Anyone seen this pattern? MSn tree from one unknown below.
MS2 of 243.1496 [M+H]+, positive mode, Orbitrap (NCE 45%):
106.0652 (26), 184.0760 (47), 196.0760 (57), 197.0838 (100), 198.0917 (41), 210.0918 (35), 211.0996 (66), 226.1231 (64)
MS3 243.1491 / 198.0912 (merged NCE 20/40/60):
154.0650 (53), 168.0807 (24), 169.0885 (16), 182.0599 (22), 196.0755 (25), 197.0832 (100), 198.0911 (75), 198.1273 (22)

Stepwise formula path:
C15H19N2O+, minus C2H7N gives C13H12NO+
Formula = C15H18N2O
Class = Quinolones and derivatives
Np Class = Alkaloids > Pseudoalkaloids
Name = Huperzine A
Smiles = CC=C1C2C=C(C)CC1(N)c1ccc(=O)[nH]c1C2
Reported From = Huperzia serrata, Phlegmariurus varius, among others
